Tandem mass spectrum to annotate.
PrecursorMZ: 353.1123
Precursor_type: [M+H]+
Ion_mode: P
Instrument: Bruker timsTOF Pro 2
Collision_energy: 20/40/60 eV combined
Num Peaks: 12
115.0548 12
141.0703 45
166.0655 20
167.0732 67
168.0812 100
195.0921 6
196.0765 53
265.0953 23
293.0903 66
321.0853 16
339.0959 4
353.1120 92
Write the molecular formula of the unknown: C17H15F3N2O3. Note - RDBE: 10. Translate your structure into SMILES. O=C(NC(Cc1ccccc1)C(F)(F)F)c1ccnc(C(=O)OC)c1. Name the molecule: methyl 4-[(1,1,1-trifluoro-3-phenylpropan-2-yl)carbamoyl]pyridine-2-carboxylate.
